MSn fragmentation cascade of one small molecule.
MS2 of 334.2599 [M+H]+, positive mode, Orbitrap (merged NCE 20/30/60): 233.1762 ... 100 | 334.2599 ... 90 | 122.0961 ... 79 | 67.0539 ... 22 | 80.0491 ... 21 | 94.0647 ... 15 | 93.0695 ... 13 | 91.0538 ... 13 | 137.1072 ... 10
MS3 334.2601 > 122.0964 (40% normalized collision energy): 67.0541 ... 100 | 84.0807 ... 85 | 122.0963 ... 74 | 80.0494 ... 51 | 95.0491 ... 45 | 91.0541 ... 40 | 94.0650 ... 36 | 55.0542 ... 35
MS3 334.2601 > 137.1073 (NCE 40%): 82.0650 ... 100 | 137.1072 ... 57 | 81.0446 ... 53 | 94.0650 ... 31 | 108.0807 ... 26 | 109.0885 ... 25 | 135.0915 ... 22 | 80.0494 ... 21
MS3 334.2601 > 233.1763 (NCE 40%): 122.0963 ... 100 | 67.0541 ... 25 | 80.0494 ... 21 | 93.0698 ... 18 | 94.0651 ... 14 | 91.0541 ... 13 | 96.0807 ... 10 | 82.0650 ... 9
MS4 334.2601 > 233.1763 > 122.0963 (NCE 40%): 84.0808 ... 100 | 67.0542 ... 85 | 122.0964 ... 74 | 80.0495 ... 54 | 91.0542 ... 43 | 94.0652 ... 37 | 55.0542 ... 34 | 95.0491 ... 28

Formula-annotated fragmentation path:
C18H32N5O+ -(C10H20N4O)-> C8H12N+
C18H32N5O+ -(C10H19N3O)-> C8H13N2+
C18H32N5O+ -(C5H11NO)-> C13H21N4+ -(C5H9N3)-> C8H12N+
{"formula": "C18H31N5O", "smiles": "c1c(CN2CCC(NC3CCOCC3)CC2)nnn1C1CCCC1"}
